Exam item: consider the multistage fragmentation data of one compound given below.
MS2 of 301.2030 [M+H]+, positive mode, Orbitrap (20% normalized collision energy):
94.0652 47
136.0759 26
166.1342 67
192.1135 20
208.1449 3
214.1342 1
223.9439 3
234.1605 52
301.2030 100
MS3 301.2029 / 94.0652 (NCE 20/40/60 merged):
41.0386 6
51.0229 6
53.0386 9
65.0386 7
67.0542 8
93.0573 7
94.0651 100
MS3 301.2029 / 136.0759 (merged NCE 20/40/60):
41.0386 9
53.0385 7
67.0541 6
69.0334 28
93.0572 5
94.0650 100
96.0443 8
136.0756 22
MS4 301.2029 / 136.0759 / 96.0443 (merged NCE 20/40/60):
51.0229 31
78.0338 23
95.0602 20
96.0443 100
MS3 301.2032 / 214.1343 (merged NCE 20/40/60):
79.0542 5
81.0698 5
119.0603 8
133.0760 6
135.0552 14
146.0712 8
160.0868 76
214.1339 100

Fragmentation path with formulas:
C17H25N4O+, minus C11H17N3O gives C6H8N+
C17H25N4O+, minus C9H15N3 gives C8H10NO+, minus C3H4 gives C5H6NO+
C17H25N4O+, minus C4H9NO gives C13H16N3+
Molecular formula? C17H24N4O
Predicted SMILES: CC(CC(=O)N1CCC(c2ccnn2C)CC1)n1cccc1
